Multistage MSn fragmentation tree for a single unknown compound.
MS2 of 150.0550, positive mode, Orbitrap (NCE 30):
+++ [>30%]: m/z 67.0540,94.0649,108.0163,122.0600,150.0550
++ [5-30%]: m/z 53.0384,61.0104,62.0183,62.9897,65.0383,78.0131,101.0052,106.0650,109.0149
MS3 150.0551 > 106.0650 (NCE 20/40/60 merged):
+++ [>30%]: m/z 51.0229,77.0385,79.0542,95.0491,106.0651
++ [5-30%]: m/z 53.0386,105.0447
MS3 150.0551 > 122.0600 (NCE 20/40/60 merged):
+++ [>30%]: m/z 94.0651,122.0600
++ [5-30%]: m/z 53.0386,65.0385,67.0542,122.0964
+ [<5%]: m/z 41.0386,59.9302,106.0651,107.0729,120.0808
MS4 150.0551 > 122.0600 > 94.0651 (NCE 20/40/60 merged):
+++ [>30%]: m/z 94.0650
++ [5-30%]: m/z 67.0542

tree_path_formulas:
C8H8NO2+ -(CO2)-> C7H8N+
C8H8NO2+ -(CO)-> C7H8NO+ -(CO)-> C6H8N+
adduct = [M+H-H2O]+
formula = C8H9NO3
name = pyridoxal
smiles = Cc1ncc(CO)c(C=O)c1O
